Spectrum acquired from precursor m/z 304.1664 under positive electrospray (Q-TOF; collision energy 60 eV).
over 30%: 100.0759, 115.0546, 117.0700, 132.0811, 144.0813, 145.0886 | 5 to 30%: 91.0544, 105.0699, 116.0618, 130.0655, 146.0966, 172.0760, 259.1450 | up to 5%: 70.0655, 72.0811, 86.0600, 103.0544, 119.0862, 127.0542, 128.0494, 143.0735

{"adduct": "[M+H]+", "formula": "C16H21N3O3", "diagnostic_ions": "100.0759 = methylene-morpholinium; 91.0544 = benzyl/tropylium", "smiles": "NC(=O)C1c2ccccc2CCN1CC(=O)N1CCOCC1"}
